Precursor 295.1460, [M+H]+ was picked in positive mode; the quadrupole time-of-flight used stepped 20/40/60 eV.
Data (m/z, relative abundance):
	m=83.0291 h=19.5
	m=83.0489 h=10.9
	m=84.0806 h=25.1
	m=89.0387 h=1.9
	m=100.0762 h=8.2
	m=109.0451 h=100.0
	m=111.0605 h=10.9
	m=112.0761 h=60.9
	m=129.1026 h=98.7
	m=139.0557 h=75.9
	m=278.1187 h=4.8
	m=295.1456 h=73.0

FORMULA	C15H19FN2O3
NAME	(3S,4S)-1-[2-(5-fluoro-2-methoxyphenyl)acetyl]-4-methylpyrrolidine-3-carboxamide
SMILES	COc1ccc(F)cc1CC(=O)N1CC(C)C(C(N)=O)C1
